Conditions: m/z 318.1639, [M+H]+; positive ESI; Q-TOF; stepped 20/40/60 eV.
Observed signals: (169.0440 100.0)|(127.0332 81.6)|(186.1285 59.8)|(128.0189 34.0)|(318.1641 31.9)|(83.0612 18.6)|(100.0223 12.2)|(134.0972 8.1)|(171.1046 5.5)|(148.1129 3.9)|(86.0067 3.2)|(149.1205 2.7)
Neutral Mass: 317.1562
Precursor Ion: C17H24N3OS+
Formula: C17H23N3OS
Smiles: c1(N(C)C(C)=O)nc(CN(CC)c2cc(C)cc(C)c2)cs1
